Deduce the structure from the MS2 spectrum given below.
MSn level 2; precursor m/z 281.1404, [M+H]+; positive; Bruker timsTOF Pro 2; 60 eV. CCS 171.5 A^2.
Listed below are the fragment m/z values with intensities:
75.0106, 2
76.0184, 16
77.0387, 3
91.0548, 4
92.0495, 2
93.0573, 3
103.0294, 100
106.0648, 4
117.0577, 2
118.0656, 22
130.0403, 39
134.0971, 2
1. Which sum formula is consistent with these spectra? C16H16N4O
2. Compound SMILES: CC(CNc1ccccc1)NC(=O)c1ccc(C#N)cn1
3. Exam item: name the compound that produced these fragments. 5-cyano-N-[1-(phenylamino)propan-2-yl]pyridine-2-carboxamide
